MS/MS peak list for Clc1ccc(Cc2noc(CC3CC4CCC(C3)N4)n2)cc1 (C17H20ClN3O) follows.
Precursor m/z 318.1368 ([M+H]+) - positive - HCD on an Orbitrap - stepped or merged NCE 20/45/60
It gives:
m/z, norm. int., annotation
318.1369, 100, C17H21ClN3O+
125.0150, 69, C7H6Cl+
93.0696, 16, C7H9+
81.0696, 15, C6H9+
152.1070, 12, 
79.0539, 10, C6H7+
67.0539, 10, C5H7+
109.1010, 9, C8H13+
91.0539, 8, C7H7+
109.0646, 7, 
110.0962, 7, C7H12N+
107.0853, 5, C8H11+
